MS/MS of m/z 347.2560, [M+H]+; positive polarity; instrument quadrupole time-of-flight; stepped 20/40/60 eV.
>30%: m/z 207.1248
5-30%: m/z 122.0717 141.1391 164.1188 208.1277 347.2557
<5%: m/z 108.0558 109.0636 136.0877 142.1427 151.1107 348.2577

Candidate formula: C18H30N6O
Rings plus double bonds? 7
What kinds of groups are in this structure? tertiary amine; urea; piperazine
2D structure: O=C(NCCc1nnc2n1CCCCC2)N1CCN(CC2CC2)CC1
